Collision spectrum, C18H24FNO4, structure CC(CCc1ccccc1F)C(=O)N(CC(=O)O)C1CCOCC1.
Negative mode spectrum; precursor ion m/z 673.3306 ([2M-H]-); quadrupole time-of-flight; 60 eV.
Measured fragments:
158.081|1.00, 170.118|0.95,
336.161|0.16, 86.064|0.16,
140.108|0.12, 122.099|0.08,
168.106|0.05, 122.097|0.03
